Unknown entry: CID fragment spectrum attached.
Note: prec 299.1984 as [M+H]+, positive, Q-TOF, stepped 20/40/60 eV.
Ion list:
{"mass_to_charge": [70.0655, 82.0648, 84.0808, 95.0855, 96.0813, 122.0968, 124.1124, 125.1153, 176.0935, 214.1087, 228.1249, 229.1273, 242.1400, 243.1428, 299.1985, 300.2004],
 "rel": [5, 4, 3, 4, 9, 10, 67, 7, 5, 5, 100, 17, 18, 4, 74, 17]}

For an [M+H]+ ion, the uncharged species has mass 299.1984 - 1.0073 = 298.1911 Da.
For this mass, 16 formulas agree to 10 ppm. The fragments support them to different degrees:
C16H22N6 +1.8 ppm, 82%
C12H27FN2O5 +2.4 ppm, 45%
C8H26N8O2S +4.0 ppm, 48%
C15H26N2O4 +6.3 ppm, 42%
Top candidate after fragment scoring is C16H22N6 at +1.8 ppm with RDBE 9.
Explained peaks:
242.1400 C13H16N5+, loss of C3H7N
228.1249 C12H14N5+, loss of C4H9N
214.1087 C11H12N5+, loss of C5H11N
176.0935 C8H10N5+, loss of C8H13N
124.1124 C8H14N+, loss of C8H9N5
122.0968 C8H12N+, loss of C8H11N5
96.0813 C6H10N+, loss of C10H13N5
82.0648 C5H8N+, loss of C11H15N5
70.0655 C4H8N+, loss of C12H15N5
Matched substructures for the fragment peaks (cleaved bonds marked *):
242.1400 *CCC(CC*)Nc1ccc(-n2ccc(C)n2)nn1
176.0935 *Nc1ccc(-n2ccc(C)n2)nn1
124.1124 *C1CCN(C2CC2)CC1
122.0968 *C1CCN(C2CC2)CC1
Correct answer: Cc1ccn(-c2ccc(NC3CCN(C4CC4)CC3)nn2)n1 with formula C16H22N6
